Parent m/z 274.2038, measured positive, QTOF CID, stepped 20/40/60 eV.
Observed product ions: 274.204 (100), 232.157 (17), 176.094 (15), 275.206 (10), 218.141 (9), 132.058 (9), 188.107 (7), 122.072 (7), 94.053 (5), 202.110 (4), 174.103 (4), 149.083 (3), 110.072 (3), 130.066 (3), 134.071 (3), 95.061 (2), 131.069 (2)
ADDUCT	[M+H]+
FORMULA	C15H23N5
GROUPS	pyrazole; pyrimidine
SMILES	Cc1cc(Nc2cnn(CC(C)C)c2C(C)C)ncn1
NAME	6-methyl-N-[1-(2-methylpropyl)-5-(propan-2-yl)-1H-pyrazol-4-yl]pyrimidin-4-amine
